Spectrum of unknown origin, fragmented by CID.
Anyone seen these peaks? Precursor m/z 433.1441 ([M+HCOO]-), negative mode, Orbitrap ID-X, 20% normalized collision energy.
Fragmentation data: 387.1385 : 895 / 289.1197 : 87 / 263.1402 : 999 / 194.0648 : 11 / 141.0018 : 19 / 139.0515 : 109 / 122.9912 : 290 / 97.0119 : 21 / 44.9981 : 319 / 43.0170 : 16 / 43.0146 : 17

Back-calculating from [M+HCOO]-, 433.1441 - 44.9982 yields a neutral mass of 388.1459 Da.
The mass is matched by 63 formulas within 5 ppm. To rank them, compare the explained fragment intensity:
C20H24N2O4S +0.6 ppm, 99%
C18H26F2N2OS2 +1.1 ppm, 99%
C10H22F2N8O4S +1.6 ppm, 99%
C15H25ClN6O2S +2.8 ppm, 99%
Tied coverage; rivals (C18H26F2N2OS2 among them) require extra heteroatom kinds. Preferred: C20H24N2O4S, +0.6 ppm, RDBE 10.
Peak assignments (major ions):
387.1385 C20H23N2O4S-, loss of formic acid from the adduct (CH2O2)
289.1197 C15H17N2O4-, loss of C6H8O2S
263.1402 C14H19N2O3-, loss of C7H6O3S
139.0515 C6H7N2O2-, loss of C15H18O4S
122.9912 C6H3OS-, loss of C15H22N2O5
Structure: COc1ccc(C(O)CNC(=O)C2CCCN2C(=O)Cc2cccs2)cc1 (C20H24N2O4S).
